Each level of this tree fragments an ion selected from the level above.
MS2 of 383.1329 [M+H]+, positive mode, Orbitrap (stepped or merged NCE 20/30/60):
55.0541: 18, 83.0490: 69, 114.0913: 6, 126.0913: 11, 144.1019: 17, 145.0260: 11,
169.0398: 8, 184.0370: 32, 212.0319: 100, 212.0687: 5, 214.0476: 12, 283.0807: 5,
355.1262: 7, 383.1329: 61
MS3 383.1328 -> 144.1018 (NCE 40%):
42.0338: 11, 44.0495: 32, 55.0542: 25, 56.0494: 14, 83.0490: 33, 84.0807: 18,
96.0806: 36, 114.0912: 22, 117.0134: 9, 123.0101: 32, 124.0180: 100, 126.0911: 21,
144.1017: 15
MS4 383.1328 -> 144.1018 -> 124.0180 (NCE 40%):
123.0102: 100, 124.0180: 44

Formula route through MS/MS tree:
C17H18F3N4O3+ -(C10H4F3N3O)-> C7H14NO2+
Question: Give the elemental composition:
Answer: C17H17F3N4O3
Question: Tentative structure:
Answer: FC(F)(F)c1cccc(-n2cc(C(=O)N3CCOCC34CCOC4)nn2)c1
